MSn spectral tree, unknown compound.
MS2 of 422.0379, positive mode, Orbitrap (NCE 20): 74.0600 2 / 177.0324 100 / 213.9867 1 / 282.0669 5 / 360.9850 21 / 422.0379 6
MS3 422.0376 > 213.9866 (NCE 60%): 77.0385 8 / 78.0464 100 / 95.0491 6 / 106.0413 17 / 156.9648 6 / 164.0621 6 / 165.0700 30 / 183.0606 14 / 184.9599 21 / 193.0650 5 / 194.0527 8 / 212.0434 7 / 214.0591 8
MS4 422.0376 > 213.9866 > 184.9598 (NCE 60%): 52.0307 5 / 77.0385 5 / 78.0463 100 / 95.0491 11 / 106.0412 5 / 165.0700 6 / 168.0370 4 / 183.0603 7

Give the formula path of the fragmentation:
C17H17BrF4NO2+ -(C9H8F4O)-> C8H9BrNO+ -(CH3N)-> C7H6BrO+
Question: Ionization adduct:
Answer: [M+H]+
Question: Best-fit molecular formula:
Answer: C17H16BrF4NO2
Question: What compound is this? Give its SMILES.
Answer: OCCNCc1cc(Br)ccc1OCc1ccc(F)c(C(F)(F)F)c1
Question: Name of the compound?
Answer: USP25/28 inhibitor AZ1
